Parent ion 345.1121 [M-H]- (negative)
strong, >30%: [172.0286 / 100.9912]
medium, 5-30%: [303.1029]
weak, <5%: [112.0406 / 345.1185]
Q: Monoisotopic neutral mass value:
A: 346.1197
Q: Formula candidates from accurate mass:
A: C17H19ClN4O2 (-0.8 ppm), C10H19ClN10S (-2.8 ppm), C18H14N6O2 (+4.5 ppm); 42 CHNOPSFCl formulas within 5 ppm
Q: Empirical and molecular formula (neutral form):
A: C17H19ClN4O2
Q: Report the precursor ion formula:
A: C17H18ClN4O2-
Q: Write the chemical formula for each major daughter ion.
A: 303.1029 C15H16ClN4O-; 172.0286 C6H7ClN3O-; 100.9912 C3H2ClN2-
Q: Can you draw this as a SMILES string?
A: CC(=O)N1CCC(NC(=O)CCn2cc(Cl)cn2)c2ccccc21
Q: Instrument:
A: Orbitrap ID-X
Q: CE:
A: 30% (normalized)
